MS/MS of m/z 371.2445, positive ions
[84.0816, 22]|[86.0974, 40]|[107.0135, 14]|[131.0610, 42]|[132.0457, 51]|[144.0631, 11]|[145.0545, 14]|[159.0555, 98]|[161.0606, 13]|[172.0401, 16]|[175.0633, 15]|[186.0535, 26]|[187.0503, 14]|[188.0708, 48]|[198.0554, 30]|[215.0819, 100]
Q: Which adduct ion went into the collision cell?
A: [M+H]+
Q: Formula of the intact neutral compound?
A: C21H30N4O2
Q: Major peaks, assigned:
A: 215.0819 C12H11N2O2+; 159.0555 C9H7N2O+; 131.0610 C8H7N2+
Q: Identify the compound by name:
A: [(1-{[3-(2,3-dihydro-1,4-benzodioxin-6-yl)-1H-pyrazol-4-yl]methyl}pyrrolidin-3-yl)methyl]diethylamine
Q: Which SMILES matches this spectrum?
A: C1CN(Cc2c[nH]nc2-c2ccc3c(c2)OCCO3)CC1CN(CC)CC
Q: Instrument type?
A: Bruker timsTOF Pro 2
Q: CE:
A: 60 eV
Q: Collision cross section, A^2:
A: 280.1
